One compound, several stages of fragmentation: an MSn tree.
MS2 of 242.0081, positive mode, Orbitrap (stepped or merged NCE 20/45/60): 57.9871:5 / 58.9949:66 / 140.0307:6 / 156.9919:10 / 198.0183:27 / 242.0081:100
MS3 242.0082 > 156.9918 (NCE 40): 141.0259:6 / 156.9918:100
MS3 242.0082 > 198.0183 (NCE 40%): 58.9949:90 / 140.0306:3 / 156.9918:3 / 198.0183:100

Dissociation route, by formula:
C10H6F2NO2S+ -(CO2)-> C9H6F2NS+
Q: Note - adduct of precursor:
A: [M+H]+
Q: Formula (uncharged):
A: C10H5F2NO2S
Q: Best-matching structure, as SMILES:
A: c1(F)cc(-c2ncc(C(=O)O)s2)ccc1F
Q: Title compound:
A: 2-(3,4-difluorophenyl)-1,3-thiazole-5-carboxylic acid
